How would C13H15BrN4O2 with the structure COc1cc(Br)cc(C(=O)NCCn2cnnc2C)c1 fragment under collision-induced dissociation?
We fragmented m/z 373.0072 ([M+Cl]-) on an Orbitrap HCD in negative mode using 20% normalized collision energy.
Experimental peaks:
69.020 100
70.017 9
82.041 16
337.031 48
373.006 4
